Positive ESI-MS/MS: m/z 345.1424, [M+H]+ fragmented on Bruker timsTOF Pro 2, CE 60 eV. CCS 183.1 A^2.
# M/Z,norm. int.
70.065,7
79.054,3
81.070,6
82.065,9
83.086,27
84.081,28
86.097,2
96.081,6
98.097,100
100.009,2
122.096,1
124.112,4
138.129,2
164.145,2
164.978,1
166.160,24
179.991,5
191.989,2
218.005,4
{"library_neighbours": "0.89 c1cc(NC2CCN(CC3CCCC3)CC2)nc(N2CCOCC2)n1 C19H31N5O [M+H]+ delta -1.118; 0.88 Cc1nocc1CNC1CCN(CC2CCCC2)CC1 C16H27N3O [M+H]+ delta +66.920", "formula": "C14H24N4O2S2", "precursor_ion": "C14H25N4O2S2+", "fragments": "166.160 C11H20N+, 98.097 C6H12N+, 96.081 C6H10N+, 84.081 C5H10N+, 83.086 C6H11+, 82.065 C5H8N+, 81.070 C6H9+, 70.065 C4H8N+", "smiles": "NS(=O)(=O)c1cnc(NC2CCN(CC3CCCC3)CC2)s1"}
